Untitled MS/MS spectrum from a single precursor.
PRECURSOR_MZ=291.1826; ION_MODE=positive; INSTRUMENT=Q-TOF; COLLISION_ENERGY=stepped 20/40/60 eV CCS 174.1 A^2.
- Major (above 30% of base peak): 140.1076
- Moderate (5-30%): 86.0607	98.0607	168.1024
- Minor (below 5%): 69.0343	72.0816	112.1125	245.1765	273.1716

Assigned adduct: [M+H]+. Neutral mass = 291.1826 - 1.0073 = 290.1753 Da.
We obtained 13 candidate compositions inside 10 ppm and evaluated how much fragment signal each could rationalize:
C12H23FN4O3 -0.3 ppm, 100%
C13H27N2O3P -2.1 ppm, 100%
C15H22N4O2 +3.6 ppm, 100%
C12H26N4O2S -8.0 ppm, 100%
C8H19FN10O +8.9 ppm, 99%
Coverage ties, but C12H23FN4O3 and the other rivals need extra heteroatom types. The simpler C15H22N4O2 is right (+3.6 ppm; RDBE 7).
Explained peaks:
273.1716 C15H21N4O+, loss of water (H2O)
168.1024 C9H14NO2+, loss of C6H9N3
140.1076 C8H14NO+, loss of C7H9N3O
98.0607 C5H8NO+, loss of C10H15N3O
86.0607 C4H8NO+, loss of C11H15N3O
Substructure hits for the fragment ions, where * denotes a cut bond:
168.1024 *C(=O)C(C(C)C)N1CCCC1=O
140.1076 *C(C(C)C)N1CCCC1=O
86.0607 *N1CCCC1=O
What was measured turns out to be CC(C)C(C(=O)Nc1cc(C2CC2)n[nH]1)N1CCCC1=O, i.e. C15H22N4O2.
